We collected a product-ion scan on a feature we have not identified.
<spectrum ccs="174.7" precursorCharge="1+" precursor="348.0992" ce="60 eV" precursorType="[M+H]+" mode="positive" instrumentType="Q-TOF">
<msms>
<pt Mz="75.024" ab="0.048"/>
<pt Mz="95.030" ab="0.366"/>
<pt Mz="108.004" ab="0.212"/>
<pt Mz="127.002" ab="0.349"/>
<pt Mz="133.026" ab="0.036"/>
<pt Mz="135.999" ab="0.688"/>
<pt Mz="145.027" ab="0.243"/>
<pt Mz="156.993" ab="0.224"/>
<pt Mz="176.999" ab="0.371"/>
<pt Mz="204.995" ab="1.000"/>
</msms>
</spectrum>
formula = C14H16F3N3O2S
smiles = NC(=O)N1CCCN(C(=O)c2ccc(SC(F)(F)F)cc2)CC1
